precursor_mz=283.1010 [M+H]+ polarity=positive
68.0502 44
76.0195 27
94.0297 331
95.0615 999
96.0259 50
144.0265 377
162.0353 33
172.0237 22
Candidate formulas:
C16H20Cl2 (-1.7 ppm), C12H12F2N4O2 (+3.2 ppm), C15H19FS2 (+8.9 ppm); 32 CHNOPSFCl formulas within 10 ppm
What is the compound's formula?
C12H12F2N4O2
From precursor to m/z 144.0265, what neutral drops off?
C6H9N3O
Identify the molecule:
5-(difluoromethoxy)-N-[(4-methyl-1H-pyrazol-5-yl)methyl]pyridine-2-carboxamide
Structure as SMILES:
Cc1cn[nH]c1CNC(=O)c1ccc(OC(F)F)cn1
Instrument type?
Bruker timsTOF Pro 2
CE:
60 eV
CCS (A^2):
245.9
